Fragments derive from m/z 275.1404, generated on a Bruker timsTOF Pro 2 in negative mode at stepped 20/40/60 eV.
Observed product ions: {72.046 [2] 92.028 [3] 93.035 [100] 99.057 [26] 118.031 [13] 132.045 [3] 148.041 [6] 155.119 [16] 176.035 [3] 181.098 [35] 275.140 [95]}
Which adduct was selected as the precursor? [M-H]-. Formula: C15H20N2O3. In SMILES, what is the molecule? CC1(C)CC(NC(=O)CNC(=O)c2ccc(O)cc2)C1. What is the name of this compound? N-(3,3-dimethylcyclobutyl)-2-[(4-hydroxyphenyl)formamido]acetamide.
